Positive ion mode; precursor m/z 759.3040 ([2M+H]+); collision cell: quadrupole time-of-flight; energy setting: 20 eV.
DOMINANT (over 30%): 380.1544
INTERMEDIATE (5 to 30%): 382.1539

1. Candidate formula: C17H22FN5O2S
